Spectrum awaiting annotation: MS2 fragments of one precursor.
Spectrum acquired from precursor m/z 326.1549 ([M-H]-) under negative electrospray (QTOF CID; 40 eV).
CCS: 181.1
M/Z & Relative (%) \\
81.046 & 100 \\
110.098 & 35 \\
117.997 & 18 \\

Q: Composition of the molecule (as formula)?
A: C15H25N3O3S
Q: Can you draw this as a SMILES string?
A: CCC(CC)n1nc(C)cc1C(=O)NC1CCS(=O)(=O)CC1
